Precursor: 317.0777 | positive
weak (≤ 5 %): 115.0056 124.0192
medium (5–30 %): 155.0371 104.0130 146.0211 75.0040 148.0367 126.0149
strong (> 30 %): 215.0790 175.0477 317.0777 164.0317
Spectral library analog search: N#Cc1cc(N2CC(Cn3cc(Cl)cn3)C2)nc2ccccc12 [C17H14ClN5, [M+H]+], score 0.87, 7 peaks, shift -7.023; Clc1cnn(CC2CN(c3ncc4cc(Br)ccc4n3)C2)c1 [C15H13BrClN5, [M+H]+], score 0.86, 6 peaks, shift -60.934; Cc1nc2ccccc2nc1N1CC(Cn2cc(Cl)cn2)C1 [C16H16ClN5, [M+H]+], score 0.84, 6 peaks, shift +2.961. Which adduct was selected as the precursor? [M+H]+. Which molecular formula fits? C13H12ClF3N4. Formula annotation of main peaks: 215.0790 C10H10F3N2+, 175.0477 C7H6F3N2+, 155.0371 C7H8ClN2+, 148.0367 C6H5F3N+, 146.0211 C6H3F3N+. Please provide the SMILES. FC(F)(F)c1ccc(N2CC(Cn3cc(Cl)cn3)C2)nc1. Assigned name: 2-{3-[(4-chloro-1H-pyrazol-1-yl)methyl]azetidin-1-yl}-5-(trifluoromethyl)pyridine. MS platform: Orbitrap ID-X, MSn scans merged into one pseudo-MS2. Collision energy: NCE 20/40/45/60 merged.
